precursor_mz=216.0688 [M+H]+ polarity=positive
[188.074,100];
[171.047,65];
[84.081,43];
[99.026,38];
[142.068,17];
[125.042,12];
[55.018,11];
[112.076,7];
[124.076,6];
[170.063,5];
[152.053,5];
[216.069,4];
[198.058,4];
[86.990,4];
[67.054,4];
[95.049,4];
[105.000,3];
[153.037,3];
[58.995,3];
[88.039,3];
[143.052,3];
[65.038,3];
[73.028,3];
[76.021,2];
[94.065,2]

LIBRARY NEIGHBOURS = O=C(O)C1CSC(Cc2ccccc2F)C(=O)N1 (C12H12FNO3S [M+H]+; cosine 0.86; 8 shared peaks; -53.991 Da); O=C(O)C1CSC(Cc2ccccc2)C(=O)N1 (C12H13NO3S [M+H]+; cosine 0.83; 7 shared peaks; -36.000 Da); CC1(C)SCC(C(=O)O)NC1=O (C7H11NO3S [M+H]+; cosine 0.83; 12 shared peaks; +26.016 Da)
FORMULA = C9H13NO3S
PRECURSOR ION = C9H14NO3S+
SMILES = O=C(O)C1CSC2(CCCC2)C(=O)N1
NAME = (8S)-10-OXO-6-THIA-9-AZASPIRO[4.5]DECANE-8-CARBOXYLIC ACID
INSTRUMENT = Orbitrap ID-X
COLLISION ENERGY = 30% (normalized)
